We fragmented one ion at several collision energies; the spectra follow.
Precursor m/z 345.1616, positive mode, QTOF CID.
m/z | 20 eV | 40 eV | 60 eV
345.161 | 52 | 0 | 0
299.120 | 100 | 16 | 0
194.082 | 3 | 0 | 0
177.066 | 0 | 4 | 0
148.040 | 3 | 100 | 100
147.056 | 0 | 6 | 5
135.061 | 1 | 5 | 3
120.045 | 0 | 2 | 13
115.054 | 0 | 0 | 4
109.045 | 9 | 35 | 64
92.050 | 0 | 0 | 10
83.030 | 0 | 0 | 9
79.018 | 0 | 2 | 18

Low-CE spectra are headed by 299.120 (C17H16FN2O2+); high-CE spectra are headed by 148.040 (C8H6NO2+).
Q: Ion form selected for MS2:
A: [M+H]+
Q: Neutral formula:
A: C19H21FN2O3
Q: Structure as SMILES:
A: CCOC(=O)c1[nH]c(C)c(C(=O)N2CC(c3cccc(F)c3)C2)c1C
